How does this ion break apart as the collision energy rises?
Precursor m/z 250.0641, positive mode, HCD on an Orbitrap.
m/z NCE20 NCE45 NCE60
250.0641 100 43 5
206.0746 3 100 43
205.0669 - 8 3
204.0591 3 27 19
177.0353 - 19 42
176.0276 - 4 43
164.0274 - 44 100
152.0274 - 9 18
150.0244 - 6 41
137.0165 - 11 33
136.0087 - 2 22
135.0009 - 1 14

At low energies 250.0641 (C11H12N3O2S+) dominates the spectrum; 164.0274 (C7H6N3S+) does so at high energies.
Adduct	[M+H]+
Fragments	206.0746 C10H12N3S+; 204.0591 C10H10N3S+; 177.0353 C8H7N3S+; 176.0276 C8H6N3S+; 164.0274 C7H6N3S+; 152.0274 C6H6N3S+; 137.0165 C6H5N2S+; 136.0087 C6H4N2S+
Formula	C11H11N3O2S
Smiles	O=C(O)C1CCCN1c1ncnc2sccc12
